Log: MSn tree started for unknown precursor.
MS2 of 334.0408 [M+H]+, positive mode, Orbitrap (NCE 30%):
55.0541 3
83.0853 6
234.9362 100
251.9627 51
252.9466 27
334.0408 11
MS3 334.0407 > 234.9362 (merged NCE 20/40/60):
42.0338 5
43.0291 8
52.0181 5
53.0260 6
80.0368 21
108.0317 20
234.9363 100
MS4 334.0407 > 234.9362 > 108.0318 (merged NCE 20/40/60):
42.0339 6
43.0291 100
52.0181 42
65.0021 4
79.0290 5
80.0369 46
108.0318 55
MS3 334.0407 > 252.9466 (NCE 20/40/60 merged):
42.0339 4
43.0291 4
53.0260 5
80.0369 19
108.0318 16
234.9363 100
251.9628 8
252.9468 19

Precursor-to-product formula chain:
C11H17IN3O+ -(C6H13N)-> C5H4IN2O+ -(I)-> C5H4N2O+
{"formula": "C11H16IN3O", "smiles": "Cn1cc(I)c(C(=O)NC2CCCCC2)n1"}
